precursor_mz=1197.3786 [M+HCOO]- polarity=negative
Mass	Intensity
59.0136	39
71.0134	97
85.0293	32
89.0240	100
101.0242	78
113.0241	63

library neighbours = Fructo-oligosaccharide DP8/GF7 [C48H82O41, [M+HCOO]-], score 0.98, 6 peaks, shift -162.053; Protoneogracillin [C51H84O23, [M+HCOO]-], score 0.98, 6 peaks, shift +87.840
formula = C42H72O36
fragments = 101.0242 C4H5O3-; 89.0240 C3H5O3-; 71.0134 C3H3O2-
diagnostic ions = 113.0241 = hexuronic-acid or hexose ring fragment, 59.0136 = acetate or sugar cross-ring ion
class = Organic oxygen compounds > Organooxygen compounds
smiles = OC1C(CO)OC(OC2(COC3(COC4(COC5(COC6(COC7(CO)OC(CO)C(O)C7O)OC(CO)C(O)C6O)OC(CO)C(O)C5O)OC(CO)C(O)C4O)OC(CO)C(O)C3O)OC(CO)C(O)C2O)C(O)C1O
name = 1-Kestoheptaose
instrument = Orbitrap ID-X
collision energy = NCE 15/20/60 merged
